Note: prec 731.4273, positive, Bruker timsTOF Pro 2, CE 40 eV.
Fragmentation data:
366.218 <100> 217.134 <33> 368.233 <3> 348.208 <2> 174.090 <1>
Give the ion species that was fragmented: [2M+H]+
Chemical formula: C22H27N3O2
Major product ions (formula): 366.218 C22H28N3O2+, 217.134 C13H17N2O+
What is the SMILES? COc1ccccc1C1CNCCN1C(=O)c1ccc2c(c1)CCNCC2
